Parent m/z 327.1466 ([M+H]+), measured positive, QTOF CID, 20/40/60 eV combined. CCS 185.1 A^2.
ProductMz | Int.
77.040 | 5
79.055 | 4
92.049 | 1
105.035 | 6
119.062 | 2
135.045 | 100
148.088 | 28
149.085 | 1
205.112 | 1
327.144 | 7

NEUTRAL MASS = 326.1379
FRAGMENTS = 148.088 C8H10N3+, 135.045 C8H7O2+, 105.035 C7H5O+, 79.055 C6H7+, 77.040 C6H5+
FORMULA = C17H18N4O3
RDBE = 11
GROUPS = amide; tertiary amine; benzene ring; pyrimidine
SMILES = O=C(CN1CCc2cncnc2C1)NCc1ccc2c(c1)OCO2
